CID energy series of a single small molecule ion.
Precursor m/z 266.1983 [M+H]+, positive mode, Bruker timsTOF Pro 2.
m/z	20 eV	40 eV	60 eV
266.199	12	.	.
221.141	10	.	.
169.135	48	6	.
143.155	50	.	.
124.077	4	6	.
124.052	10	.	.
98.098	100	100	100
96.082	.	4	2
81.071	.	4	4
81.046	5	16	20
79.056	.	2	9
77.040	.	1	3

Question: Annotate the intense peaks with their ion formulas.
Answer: 221.141 C11H17N4O+; 169.135 C9H17N2O+; 143.155 C8H19N2+; 98.098 C6H12N+; 81.046 C4H5N2+
Question: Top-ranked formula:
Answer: C13H23N5O
Question: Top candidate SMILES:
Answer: CN(C)CC1CCN(C(=O)NCc2cc[nH]n2)CC1
